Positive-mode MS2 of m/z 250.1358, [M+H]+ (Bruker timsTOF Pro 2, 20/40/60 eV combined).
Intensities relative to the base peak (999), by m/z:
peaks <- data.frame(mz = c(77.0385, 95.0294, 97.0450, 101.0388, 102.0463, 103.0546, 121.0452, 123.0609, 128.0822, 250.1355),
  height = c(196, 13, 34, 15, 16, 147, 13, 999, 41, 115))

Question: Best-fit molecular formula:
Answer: C13H16FN3O
Question: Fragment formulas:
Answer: 128.0822 C5H10N3O+, 123.0609 C8H8F+, 103.0546 C8H7+, 97.0450 C6H6F+, 77.0385 C6H5+
Question: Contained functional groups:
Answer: benzene ring, aryl fluoride
Question: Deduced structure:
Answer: Cc1ccc(CNc2nnc(C(C)C)o2)cc1F
